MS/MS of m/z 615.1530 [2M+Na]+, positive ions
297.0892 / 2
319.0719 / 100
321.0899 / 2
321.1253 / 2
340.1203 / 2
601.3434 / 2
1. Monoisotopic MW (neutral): 296.0831
2. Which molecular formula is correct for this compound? C13H16N2O4S
3. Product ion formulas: 319.0719 C13H16N2NaO4S+
4. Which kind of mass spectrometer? Bruker timsTOF Pro 2
5. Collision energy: 20 eV
6. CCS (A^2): 235.6
